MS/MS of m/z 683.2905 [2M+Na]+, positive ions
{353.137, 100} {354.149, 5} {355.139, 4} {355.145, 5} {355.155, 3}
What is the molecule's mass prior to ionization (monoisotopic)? 330.1492. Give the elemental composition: C17H19FN4O2. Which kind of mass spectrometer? Bruker timsTOF Pro 2. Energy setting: stepped 20/40/60 eV.
